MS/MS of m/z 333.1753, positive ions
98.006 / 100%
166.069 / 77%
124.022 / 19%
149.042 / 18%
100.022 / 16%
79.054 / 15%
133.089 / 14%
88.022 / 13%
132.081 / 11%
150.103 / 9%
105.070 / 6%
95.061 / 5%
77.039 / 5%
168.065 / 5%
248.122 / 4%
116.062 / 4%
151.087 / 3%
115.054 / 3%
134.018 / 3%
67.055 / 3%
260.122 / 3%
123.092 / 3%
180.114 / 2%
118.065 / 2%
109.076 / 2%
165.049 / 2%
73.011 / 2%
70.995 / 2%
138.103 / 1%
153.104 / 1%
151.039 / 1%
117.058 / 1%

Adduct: [M+H]+
Candidate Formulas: C14H22F6N2 (-2.1 ppm), C17H24N4OS (+2.8 ppm), C11H26F2N4O3S (-4.0 ppm), C19H22F2N2O (-6.0 ppm), C11H27Cl2FN6 (+6.6 ppm); 35 CHNOPSFCl formulas within 10 ppm
Formula: C17H24N4OS
Rdbe: 8
Groups: secondary amine, imidazole, thiazole
Smiles: s1c(CNC2CCOC2c2nccn2C)cnc1C1CCCC1
Instrument: Bruker timsTOF Pro 2
Collision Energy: 40 eV
Ccs: 179.2
